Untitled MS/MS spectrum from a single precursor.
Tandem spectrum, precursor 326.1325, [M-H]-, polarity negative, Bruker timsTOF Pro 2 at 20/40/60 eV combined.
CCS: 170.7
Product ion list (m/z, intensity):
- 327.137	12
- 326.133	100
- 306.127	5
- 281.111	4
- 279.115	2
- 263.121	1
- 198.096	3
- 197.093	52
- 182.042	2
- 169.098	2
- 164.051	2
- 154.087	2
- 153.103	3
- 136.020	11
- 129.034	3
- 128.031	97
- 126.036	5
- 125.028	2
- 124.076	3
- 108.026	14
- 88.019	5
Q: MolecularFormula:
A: C15H19F2N3O3
Q: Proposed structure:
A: CC(C(=O)Nc1cc(F)ccc1F)N1CCCC(O)(C(N)=O)C1
